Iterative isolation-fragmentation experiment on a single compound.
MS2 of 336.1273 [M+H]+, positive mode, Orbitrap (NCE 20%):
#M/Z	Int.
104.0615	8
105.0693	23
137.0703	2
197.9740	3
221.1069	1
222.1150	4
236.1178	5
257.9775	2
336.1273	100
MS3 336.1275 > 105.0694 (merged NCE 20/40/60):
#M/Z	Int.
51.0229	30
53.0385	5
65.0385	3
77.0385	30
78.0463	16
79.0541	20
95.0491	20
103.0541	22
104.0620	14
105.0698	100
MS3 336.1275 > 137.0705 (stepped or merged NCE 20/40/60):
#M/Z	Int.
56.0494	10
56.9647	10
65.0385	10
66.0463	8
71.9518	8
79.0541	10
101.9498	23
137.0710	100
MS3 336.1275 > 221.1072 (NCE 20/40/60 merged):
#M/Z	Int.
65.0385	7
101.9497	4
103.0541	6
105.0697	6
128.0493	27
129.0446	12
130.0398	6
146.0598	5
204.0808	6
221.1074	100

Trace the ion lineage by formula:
C18H18N5S+ -(C10H9N5S)-> C8H9+
- Top-ranked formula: C18H17N5S
- Connectivity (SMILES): Cc1ccccc1CNc1ccc(-c2nn3c(C)nnc3s2)cc1
